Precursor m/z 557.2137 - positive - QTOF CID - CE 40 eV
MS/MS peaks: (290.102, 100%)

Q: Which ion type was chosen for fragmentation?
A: [2M+Na]+
Q: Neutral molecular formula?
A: C14H13N5O
